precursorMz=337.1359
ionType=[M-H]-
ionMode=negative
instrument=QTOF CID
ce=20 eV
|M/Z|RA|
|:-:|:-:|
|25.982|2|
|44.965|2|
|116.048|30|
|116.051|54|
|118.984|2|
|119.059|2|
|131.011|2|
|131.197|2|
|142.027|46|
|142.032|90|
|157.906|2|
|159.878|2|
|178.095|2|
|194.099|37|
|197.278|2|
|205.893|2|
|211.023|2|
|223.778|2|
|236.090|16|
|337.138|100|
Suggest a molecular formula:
C20H19FN2O2
Functional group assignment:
amide; nitrile; benzene ring; morpholine; aryl fluoride
Deduced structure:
CC1CN(C(=O)Cc2ccc(C#N)cc2)CC(c2ccc(F)cc2)O1
